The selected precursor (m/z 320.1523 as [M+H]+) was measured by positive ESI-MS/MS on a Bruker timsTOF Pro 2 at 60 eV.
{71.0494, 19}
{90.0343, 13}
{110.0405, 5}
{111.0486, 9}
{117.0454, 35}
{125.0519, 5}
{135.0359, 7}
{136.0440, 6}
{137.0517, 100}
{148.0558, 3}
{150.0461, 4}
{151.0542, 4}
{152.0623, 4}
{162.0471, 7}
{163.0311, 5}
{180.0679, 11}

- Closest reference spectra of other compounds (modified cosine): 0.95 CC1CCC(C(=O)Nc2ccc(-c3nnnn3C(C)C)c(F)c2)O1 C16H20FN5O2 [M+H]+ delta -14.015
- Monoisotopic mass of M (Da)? 319.1445
- Formula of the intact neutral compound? C15H18FN5O2
- Connectivity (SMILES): CC(C)n1nnnc1-c1ccc(NC(=O)C2CCCO2)cc1F
